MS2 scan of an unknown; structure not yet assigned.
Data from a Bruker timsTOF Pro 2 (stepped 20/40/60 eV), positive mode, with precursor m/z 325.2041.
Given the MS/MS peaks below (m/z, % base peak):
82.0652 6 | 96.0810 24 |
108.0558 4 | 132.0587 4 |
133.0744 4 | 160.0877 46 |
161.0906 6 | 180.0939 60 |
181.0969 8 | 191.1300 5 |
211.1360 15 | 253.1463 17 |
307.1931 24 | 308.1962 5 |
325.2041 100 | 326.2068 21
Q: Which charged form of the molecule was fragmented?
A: [M+H]+
Q: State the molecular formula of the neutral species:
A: C16H25FN4O2
Q: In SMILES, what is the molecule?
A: N1(c2ccncn2)CC(F)CC1CN(C)C(=O)CC(O)C(C)C
